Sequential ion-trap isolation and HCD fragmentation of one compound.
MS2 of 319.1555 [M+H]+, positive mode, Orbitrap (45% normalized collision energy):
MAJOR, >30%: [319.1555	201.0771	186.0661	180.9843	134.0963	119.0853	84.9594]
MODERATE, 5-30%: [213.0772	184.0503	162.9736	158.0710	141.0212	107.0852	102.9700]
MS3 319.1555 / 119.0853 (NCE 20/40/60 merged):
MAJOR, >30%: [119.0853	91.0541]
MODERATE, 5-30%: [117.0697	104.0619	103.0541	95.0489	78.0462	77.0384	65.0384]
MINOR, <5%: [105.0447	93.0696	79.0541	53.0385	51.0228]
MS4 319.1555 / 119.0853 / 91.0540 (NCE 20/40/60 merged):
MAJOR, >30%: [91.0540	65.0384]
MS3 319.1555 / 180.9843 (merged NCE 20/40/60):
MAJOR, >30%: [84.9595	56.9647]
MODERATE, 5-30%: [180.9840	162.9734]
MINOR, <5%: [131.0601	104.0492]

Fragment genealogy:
C19H19N4O+, minus C10H8N4O gives C9H11+, minus C2H4 gives C7H7+
formula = C19H18N4O
name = N-[(3,4-DIMETHYLPHENYL)METHYL]-6-(PYRIMIDIN-5-YL)PYRIDINE-3-CARBOXAMIDE
smiles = Cc1ccc(CNC(=O)c2ccc(-c3cncnc3)nc2)cc1C
